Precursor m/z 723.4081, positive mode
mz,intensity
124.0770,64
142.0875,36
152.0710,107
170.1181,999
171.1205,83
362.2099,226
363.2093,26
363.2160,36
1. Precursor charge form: [2M+H]+
2. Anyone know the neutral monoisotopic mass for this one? 361.2002
3. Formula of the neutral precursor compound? C19H27N3O4
4. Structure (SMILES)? CCOC(=O)C1CCCN(CC(=O)Nc2ccc(C(=O)N(C)C)cc2)C1
5. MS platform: Bruker timsTOF Pro 2
6. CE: 60 eV
7. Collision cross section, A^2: 279.0
